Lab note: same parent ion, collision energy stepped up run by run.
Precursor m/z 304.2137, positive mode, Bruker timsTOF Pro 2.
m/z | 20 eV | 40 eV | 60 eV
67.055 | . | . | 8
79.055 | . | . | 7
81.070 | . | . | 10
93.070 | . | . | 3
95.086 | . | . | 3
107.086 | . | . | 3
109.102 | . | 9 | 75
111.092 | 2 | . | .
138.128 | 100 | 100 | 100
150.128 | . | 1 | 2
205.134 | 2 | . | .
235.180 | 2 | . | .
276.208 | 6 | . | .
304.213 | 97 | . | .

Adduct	[M+H]+
Fragments	138.128 C9H16N+; 109.102 C8H13+
Formula	C16H25N5O
Name	1-{4H,5H,6H,7H,8H-[1,2,3]triazolo[1,5-a][1,4]diazepine-5-carbonyl}-decahydroisoquinoline
Smiles	O=C(C1NCCC2CCCCC21)N1CCCn2nncc2C1
